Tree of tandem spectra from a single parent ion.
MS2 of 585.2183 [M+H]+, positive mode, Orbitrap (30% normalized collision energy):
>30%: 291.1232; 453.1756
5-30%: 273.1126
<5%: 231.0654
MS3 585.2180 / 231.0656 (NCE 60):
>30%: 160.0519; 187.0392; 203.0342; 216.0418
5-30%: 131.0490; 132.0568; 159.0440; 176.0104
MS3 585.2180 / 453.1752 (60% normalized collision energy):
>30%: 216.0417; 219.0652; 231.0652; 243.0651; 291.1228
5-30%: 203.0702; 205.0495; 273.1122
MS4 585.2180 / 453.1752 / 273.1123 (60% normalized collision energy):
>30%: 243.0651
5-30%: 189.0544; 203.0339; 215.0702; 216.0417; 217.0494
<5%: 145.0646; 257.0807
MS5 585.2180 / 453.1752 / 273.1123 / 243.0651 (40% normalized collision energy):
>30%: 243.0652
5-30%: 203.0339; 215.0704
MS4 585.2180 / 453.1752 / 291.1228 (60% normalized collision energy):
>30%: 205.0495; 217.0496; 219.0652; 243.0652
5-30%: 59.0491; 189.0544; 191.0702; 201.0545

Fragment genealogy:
C27H37O14+, minus C14H26O10 gives C13H11O4+
C27H37O14+, minus C5H8O4 gives C22H29O10+, minus C6H12O6 gives C16H17O4+, minus C2H6 gives C14H11O4+
C27H37O14+, minus C5H8O4 gives C22H29O10+, minus C6H10O5 gives C16H19O5+
FORMULA	C27H36O14
CLASS	Organoheterocyclic compounds > Benzopyrans
SMILES	COc1c2c(cc3oc(C)cc(=O)c13)OC(C(C)(C)OC1OC(COC3OCC(O)(CO)C3O)C(O)C(O)C1O)C2
